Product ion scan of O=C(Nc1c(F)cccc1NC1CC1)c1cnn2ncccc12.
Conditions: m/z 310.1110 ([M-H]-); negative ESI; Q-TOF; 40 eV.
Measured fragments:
mz,intensity,formula
118.0405,999,C6H4N3-
135.0363,312,C7H4FN2-
143.0363,94,C7H3N4-
150.0235,280,
163.0310,180,C8H4FN2O-
163.0674,258,C9H8FN2-
195.0438,81,
221.0558,73,
222.0537,233,
235.0620,110,C13H7N4O-
247.0635,56,C14H7N4O-
248.0564,65,C13H6N5O-
248.0703,81,C14H8N4O-
249.0685,130,
274.0739,124,C15H8N5O-
290.1051,68,C16H12N5O-
Collision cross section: 183.6
